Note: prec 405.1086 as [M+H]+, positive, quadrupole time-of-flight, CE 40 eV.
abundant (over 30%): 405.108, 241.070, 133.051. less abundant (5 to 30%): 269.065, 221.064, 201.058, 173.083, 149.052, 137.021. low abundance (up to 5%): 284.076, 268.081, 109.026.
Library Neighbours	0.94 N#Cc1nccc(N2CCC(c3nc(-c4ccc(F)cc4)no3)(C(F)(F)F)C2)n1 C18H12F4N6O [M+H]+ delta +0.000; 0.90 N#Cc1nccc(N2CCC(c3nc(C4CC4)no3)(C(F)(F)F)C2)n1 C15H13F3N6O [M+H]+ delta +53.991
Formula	C18H12F4N6O
Fragments	284.076 C11H9F3N5O+, 269.065 C11H8F3N4O+, 268.081 C11H9F3N5+, 133.051 C6H5N4+, 109.026 C4H4F3+
Smiles	C(F)(F)(F)C1(c2nc(-c3cccc(F)c3)no2)CCN(c2ccnc(C#N)n2)C1
